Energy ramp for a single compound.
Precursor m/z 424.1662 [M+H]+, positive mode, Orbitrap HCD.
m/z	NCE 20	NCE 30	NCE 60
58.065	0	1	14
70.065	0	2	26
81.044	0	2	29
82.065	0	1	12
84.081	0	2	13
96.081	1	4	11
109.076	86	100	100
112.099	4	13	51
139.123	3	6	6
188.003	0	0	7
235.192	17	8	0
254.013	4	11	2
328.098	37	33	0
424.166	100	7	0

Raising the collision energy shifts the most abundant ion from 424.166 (C20H28Cl2N5O+) to 109.076 (C6H9N2+).
1. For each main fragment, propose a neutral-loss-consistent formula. 328.098 C15H20Cl2N3O+, 254.013 C12H10Cl2NO+, 235.192 C13H23N4+, 112.099 C6H12N2+, 109.076 C6H9N2+, 96.081 C6H10N+, 84.081 C5H10N+, 82.065 C5H8N+
2. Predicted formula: C20H27Cl2N5O
3. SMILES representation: CCn1ccnc1CN1CCCN(C(C)C(=O)Nc2cccc(Cl)c2Cl)CC1
